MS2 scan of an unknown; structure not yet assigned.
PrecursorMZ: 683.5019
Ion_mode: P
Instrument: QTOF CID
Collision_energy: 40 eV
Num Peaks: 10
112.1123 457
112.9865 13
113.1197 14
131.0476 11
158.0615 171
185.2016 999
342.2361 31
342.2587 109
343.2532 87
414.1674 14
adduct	[2M+H]+
formula	C21H31N3O
smiles	CC(C)CN(Cc1c[nH]c(=O)c2ccccc12)CC1CCN(C)CC1
